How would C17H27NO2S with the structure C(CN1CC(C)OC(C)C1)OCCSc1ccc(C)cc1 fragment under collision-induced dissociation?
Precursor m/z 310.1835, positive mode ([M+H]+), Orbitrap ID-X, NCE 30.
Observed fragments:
# Minor
84.080 [C5H10N+]	149.042 [C9H9S+]	189.092
# Intermediate
121.028	195.084 [C11H15OS+]	310.185 [C17H28NO2S+]
# Dominant
123.026 [C7H7S+]	142.123 [C8H16NO+]	151.058 [C9H11S+]
